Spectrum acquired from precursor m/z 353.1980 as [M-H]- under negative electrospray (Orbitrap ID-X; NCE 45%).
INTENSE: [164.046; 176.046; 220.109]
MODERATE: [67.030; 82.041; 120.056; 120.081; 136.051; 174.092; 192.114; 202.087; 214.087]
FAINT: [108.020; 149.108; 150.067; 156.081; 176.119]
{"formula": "C20H26N4O2", "smiles": "Cc1cccc(N2CC(C(=O)Nc3ccnn3C(C)(C)C)CC2=O)c1C"}
